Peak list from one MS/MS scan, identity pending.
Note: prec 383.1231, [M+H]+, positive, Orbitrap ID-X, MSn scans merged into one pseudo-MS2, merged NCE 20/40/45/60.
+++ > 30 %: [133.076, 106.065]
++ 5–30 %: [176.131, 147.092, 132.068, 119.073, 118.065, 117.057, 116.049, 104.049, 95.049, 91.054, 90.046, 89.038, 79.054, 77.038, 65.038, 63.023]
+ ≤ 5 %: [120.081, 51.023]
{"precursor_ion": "C18H21F2N2O3S+", "formula": "C18H20F2N2O3S", "groups": "tertiary amine, aniline nitrogen, sulfonamide, benzene ring", "smiles": "CCCN1Cc2cccc(NS(=O)(=O)c3ccccc3OC(F)F)c2C1"}
